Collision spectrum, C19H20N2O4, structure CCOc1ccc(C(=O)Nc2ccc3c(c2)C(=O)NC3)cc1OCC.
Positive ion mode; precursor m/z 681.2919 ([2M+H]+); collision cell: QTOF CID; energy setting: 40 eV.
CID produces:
Large [30-100%] at m/z 341.150 [C19H21N2O4+].
Medium [5-30%] at m/z 313.119 [C17H17N2O4+],175.050 [C9H7N2O2+],193.086 [C11H13O3+],139.076 [C8H11O2+].
Ion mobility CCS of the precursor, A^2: 277.4
